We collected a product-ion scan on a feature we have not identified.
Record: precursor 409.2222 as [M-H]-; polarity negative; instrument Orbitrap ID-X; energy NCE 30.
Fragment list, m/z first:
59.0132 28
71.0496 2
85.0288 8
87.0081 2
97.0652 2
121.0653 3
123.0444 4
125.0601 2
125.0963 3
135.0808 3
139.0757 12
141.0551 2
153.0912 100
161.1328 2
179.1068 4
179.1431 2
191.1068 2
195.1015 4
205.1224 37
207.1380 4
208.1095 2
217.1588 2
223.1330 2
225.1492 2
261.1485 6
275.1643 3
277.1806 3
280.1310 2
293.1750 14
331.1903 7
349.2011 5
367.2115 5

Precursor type [M-H]-; M(neutral) = 409.2222 + 1.0073 = 410.2295 Da.
34 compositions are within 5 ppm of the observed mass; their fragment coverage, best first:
C22H34O7 -2.4 ppm, 100%
C13H28F2N10O3 -4.7 ppm, 98%
C16H32F2N6O2S +4.7 ppm, 96%
The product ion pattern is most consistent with C22H34O7 (mass error -2.4 ppm, RDBE 6).
Going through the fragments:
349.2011 C20H29O5-, loss of acetic acid (C2H4O2)
331.1903 C20H27O4-, loss of C2H6O3
293.1750 C17H25O4-, loss of C5H8O3
261.1485 C16H21O3-, loss of C6H12O4
205.1224 C13H17O2-, loss of C9H16O5
153.0912 C9H13O2-, loss of C13H20O5
139.0757 C8H11O2-, loss of C14H22O5
85.0288 C4H5O2-, loss of C18H28O5
59.0132 C2H3O2-, loss of C20H30O5; acetate or sugar cross-ring ion
Fragment-to-structure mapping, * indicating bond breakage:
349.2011 *C1C(O)C2(C)OC(C)(C=C)CC(=O)C2(O)C2(C)C(O)CCC(C)(C)C12
59.0132 *OC(C)=O
Verdict: Isoforskolin, formula C22H34O7, SMILES C=CC1(C)CC(=O)C2(O)C(C)(O1)C(O)C(OC(C)=O)C1C(C)(C)CCC(O)C12C.
Class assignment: Prenol lipids
